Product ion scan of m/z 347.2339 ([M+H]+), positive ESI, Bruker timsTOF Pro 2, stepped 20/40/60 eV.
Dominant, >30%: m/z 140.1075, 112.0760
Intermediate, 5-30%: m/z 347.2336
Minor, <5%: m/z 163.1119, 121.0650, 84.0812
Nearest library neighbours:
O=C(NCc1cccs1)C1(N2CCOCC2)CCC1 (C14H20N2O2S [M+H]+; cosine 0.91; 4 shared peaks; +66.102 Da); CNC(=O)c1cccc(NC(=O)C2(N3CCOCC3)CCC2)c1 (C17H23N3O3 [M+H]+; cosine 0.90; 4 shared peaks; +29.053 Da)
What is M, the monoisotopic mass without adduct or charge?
346.2256
Formulas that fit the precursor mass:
C20H30N2O3 (+2.8 ppm), C20H30F4 (-5.0 ppm), C15H30F4N2O2 (+6.6 ppm), C17H31F5O (-8.3 ppm), C18H29F3N2O (+9.9 ppm); 20 CHNOPSFCl formulas within 10 ppm
Neutral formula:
C20H30N2O3
Formula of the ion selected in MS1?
C20H31N2O3+
Suggested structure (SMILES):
COc1ccc(C(C)(C)CNC(=O)C2(N3CCOCC3)CCC2)cc1
